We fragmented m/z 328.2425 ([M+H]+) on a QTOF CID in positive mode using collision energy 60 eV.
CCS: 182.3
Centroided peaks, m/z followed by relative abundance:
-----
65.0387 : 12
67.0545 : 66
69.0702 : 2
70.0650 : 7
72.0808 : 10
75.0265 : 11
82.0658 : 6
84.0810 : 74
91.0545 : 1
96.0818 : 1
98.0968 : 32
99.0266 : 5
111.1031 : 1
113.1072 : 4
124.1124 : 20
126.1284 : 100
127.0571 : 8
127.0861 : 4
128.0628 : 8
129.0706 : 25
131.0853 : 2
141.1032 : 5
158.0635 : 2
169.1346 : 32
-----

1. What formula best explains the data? C17H33N3OS
2. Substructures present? tertiary amine; urea; thioether; piperidine
3. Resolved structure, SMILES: CCCN1CCC(NC(=O)N(C)C2CCC(SCC)C2)CC1
